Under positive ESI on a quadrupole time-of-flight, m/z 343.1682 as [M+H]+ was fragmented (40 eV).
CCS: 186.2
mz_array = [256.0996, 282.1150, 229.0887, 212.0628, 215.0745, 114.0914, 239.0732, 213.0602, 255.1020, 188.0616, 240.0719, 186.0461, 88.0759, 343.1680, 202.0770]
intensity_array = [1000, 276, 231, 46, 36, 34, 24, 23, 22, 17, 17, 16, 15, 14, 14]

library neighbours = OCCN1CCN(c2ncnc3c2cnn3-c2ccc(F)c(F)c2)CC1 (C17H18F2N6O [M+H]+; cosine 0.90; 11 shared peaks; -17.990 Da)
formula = C17H19FN6O
fragments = 282.1150 C15H13FN5+, 256.0996 C13H11FN5+, 215.0745 C11H8FN4+, 114.0914 C6H12NO+
rdbe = 11
smiles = OCCN1CCN(c2ncnc3c2cnn3-c2ccc(F)cc2)CC1
